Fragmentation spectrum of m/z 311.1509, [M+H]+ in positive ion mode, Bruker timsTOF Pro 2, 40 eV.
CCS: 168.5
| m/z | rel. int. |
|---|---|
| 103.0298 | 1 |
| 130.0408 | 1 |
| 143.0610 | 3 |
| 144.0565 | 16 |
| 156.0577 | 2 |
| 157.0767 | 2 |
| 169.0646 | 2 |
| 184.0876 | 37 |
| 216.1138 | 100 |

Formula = C17H18N4O2
Smiles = COC1CC(COc2cccnc2)N(c2cccc(C#N)n2)C1
